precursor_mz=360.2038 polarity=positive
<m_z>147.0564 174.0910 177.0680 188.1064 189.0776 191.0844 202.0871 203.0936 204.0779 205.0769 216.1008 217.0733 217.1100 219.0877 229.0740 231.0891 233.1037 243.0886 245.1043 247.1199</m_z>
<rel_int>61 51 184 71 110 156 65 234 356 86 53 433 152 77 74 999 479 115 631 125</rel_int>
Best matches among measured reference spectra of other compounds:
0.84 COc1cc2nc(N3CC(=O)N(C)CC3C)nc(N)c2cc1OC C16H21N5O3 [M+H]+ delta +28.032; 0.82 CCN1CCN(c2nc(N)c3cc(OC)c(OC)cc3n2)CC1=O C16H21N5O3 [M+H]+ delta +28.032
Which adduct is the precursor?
[M+H]+
Neutral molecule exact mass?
359.1957
What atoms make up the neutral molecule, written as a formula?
C18H25N5O3
Identify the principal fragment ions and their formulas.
245.1043 C12H13N4O2+, 233.1037 C11H13N4O2+, 231.0891 C11H11N4O2+, 217.0733 C10H9N4O2+, 204.0779 C10H10N3O2+
Annotation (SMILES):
COc1cc2nc(N3CCN(CC(C)C)C(=O)C3)nc(N)c2cc1OC
Structure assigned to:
4-(4-amino-6,7-dimethoxyquinazolin-2-yl)-1-(2-methylpropyl)piperazin-2-one
Which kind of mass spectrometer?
Bruker timsTOF Pro 2
Energy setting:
60 eV
CCS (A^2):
194.7
